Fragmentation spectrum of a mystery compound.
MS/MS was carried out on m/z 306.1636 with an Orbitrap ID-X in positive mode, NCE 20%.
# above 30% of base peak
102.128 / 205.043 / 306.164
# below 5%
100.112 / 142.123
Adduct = [M+H]+
Formula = C16H23N3OS
Smiles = Cc1ccc2nc(SCC(=O)N(C(C)C)C(C)C)[nH]c2c1
